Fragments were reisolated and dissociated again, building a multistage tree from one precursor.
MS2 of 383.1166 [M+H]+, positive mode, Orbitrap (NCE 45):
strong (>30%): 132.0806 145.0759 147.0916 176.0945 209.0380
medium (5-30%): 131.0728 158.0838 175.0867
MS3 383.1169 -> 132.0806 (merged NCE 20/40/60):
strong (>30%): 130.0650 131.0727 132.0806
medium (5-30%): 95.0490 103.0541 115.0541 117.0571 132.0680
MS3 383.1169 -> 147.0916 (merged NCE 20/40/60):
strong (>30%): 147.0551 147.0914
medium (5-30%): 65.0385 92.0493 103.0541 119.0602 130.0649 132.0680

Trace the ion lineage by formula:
C19H19N4O3S+ -(C10H9N3O3S)-> C9H10N+
C19H19N4O3S+ -(C10H8N2O3S)-> C9H11N2+
{"formula": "C19H18N4O3S", "smiles": "c1ccc(-n2cc(S(=O)(=O)Nc3ccc4c(c3)CCCC(=O)N4)cn2)cc1"}
